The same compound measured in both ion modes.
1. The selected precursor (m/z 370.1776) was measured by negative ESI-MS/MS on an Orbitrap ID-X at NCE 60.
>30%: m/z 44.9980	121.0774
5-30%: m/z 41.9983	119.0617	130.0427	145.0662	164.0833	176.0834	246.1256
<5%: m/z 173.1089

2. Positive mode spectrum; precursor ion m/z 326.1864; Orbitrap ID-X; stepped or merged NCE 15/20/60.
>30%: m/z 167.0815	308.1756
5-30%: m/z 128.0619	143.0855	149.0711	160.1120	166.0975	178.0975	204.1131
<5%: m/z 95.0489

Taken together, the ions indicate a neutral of 325.1794 from 370.1776 as [M+HCOO]-; 325.1791 from 326.1864 as [M+H]+.
Molecular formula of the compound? C19H23N3O2
For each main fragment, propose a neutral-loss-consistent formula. from the [M+H]+ precursor, 308.1756 C19H22N3O+; 204.1131 C11H14N3O+; 149.0711 C8H9N2O+; 143.0855 C11H11+; 128.0619 C10H8+
Structural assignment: c1(C(=O)NCC2(C(O)c3ccccc3)CC2)n[nH]c2c1CCCC2
